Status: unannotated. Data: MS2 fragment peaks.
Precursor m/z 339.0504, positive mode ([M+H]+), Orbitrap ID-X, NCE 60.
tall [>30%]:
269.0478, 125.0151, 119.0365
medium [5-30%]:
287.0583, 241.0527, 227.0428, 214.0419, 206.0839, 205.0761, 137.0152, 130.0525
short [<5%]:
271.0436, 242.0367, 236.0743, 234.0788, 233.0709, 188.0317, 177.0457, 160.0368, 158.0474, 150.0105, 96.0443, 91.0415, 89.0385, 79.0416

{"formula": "C16H10ClF3N2O", "smiles": "O=C(c1nc(Cc2ccc(Cl)cc2)n2ccccc12)C(F)(F)F", "name": "1-[3-(4-chlorobenzyl)imidazo[1,5-a]pyridin-1-yl]-2,2,2-trifluoroethanone"}
